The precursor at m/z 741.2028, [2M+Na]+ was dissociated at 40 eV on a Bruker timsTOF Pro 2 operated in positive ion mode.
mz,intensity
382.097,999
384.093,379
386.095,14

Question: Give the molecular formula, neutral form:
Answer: C15H22ClN3O3S
